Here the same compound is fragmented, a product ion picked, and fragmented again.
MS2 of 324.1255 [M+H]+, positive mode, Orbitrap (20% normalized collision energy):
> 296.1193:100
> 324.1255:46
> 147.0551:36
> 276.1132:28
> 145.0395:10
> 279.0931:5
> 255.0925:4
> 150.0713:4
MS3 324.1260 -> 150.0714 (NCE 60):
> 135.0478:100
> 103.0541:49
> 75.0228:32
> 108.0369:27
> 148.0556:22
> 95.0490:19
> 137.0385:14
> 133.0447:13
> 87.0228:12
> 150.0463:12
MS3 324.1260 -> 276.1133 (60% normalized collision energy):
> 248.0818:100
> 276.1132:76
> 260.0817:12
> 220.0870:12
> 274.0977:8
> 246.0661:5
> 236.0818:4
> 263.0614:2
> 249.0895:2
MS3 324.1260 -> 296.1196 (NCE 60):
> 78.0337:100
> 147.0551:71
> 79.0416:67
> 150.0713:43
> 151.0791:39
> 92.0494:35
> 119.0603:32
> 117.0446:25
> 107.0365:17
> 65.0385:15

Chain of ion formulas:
C17H15FN5O+ -(C8H6N4O)-> C9H9FN+
C17H15FN5O+ -(FHN2)-> C17H14N3O+
C17H15FN5O+ -(N2)-> C17H15FN3O+
Top-ranked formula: C17H14FN5O. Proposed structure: O=C(c1cncc(-n2ccnn2)c1)N1CCCc2ccc(F)cc21.
